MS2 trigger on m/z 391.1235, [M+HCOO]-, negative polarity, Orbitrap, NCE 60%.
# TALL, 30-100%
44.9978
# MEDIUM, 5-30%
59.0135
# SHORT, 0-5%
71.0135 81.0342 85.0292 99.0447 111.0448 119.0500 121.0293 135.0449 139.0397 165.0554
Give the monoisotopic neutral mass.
346.1264
Which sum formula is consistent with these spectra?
C15H22O9
Annotate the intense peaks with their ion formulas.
59.0135 C2H3O2-; 44.9978 CHO2-
What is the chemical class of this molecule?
Lipids and lipid-like molecules > Prenol lipids > Terpene glycosides
Biosynthetic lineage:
Terpenoids; Monoterpenoids
List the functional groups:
alcohol; glycoside
Annotated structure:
OCC1=CC(O)C2C=COC(OC3OC(CO)C(O)C(O)C3O)C12
Which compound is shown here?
Aucubin
What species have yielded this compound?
Veronica persica, Plantago lanceolata, among others
